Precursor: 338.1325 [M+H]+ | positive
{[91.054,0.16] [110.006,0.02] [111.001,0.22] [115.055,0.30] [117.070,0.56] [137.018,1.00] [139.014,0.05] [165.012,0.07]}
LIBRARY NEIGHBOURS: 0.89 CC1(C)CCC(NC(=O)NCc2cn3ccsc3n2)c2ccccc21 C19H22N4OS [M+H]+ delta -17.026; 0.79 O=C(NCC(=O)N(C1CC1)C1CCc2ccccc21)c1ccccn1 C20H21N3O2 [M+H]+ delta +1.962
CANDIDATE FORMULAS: C13H18F3N3O4 (+0.8 ppm), C19H19N3OS (+1.0 ppm), C16H20FN3O2S (-2.4 ppm), C8H16F5N7O2 (-9.9 ppm); 58 CHNOPSFCl formulas within 10 ppm
FORMULA: C19H19N3OS
FRAGMENTS: 137.018 C6H5N2S+, 117.070 C9H9+, 115.055 C9H7+
SMILES: O=C(Cc1cn2ccsc2n1)N(C1CC1)C1CCc2ccccc21
INSTRUMENT: Bruker timsTOF Pro 2
COLLISION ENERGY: 60 eV
CCS: 181.6
